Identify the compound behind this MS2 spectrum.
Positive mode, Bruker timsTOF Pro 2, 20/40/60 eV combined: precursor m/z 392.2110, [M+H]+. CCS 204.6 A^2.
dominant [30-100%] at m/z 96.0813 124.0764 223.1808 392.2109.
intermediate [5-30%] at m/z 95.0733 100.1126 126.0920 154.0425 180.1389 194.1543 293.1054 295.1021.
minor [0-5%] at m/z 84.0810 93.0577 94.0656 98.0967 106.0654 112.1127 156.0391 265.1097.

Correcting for [M+H]+, the parent compound comes out at 392.2110 - 1.0073 = 391.2037 Da.
My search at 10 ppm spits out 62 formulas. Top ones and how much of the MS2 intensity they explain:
C21H30ClN3O2 +2.7 ppm, 96%
C20H30N3O3P +3.2 ppm, 96%
C19H26FN5O3 +4.5 ppm, 94%
Both C21H30ClN3O2 and C20H30N3O3P account for the product ions equally. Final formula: C21H30ClN3O2 (+2.7 ppm, RDBE 8).
Top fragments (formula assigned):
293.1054 C15H18ClN2O2+, loss of C6H13N
223.1808 C13H23N2O+, loss of C8H8ClNO
194.1543 C12H20NO+, loss of C9H11ClN2O
180.1389 C11H18NO+, loss of C10H13ClN2O
126.0920 C7H12NO+, loss of C14H19ClN2O
124.0764 C7H10NO+, loss of C14H21ClN2O
96.0813 C6H10N+, loss of C15H21ClN2O2
Interpreted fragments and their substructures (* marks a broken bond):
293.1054 *C(=O)C1CCN(CC(=O)Nc2ccc(C)c(Cl)c2)CC1
223.1808 *CN1CCC(C(=O)N2CCCCCC2)CC1
194.1543 *CCC(CC*)C(=O)N1CCCCCC1
126.0920 *C(=O)N1CCCCCC1
We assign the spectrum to 2-[4-(azepane-1-carbonyl)piperidin-1-yl]-N-(3-chloro-4-methylphenyl)acetamide, formula C21H30ClN3O2, SMILES Cc1ccc(NC(=O)CN2CCC(C(=O)N3CCCCCC3)CC2)cc1Cl.
